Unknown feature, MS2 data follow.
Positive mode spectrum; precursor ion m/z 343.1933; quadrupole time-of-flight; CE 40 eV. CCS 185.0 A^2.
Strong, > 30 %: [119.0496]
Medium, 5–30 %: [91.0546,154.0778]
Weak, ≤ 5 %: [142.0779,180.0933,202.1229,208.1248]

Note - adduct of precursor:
[M+H]+
What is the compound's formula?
C19H23FN4O
Propose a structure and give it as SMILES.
CCc1ncnc(N2CCC(NC(=O)c3ccccc3C)CC2)c1F
